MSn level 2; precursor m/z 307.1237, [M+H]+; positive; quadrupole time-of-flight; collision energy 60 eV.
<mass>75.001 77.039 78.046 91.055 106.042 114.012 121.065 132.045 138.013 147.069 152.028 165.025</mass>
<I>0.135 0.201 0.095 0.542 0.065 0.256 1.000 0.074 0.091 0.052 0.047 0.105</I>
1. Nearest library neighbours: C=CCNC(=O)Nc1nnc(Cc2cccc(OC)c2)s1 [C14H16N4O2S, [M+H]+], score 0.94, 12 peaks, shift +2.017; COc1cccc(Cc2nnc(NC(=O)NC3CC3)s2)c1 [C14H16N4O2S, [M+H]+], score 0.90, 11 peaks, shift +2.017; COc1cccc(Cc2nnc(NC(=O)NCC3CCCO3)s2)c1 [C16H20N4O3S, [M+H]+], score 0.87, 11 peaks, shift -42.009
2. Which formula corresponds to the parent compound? C14H18N4O2S
3. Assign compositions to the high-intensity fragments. 121.065 C8H9O+; 114.012 C3H4N3S+; 91.055 C7H7+; 78.046 C6H6+; 77.039 C6H5+
4. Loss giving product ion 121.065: C6H10N4OS
5. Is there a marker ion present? 91.055 = benzyl/tropylium; 77.039 = phenyl
6. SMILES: COc1cccc(Cc2nnc(NC(=O)NC(C)C)s2)c1
7. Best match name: 1-{5-[(3-methoxyphenyl)methyl]-1,3,4-thiadiazol-2-yl}-3-(propan-2-yl)urea
